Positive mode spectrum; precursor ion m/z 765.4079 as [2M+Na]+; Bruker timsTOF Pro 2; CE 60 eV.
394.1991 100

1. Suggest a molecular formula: C22H29NO4
2. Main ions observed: 394.1991 C22H29NNaO4+
